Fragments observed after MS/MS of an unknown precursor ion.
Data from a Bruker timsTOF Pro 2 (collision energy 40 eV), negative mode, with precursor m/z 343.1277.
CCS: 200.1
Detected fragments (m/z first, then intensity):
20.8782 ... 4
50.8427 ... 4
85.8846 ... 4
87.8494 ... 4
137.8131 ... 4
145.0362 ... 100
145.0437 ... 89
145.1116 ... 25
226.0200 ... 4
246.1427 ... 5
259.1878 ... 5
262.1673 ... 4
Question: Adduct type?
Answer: [M-H]-
Question: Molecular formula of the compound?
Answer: C16H19F3N2O3
Question: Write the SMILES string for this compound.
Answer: C1CN(C(=O)c2ccc(C(F)(F)F)cc2)CCN1CCCC(=O)O
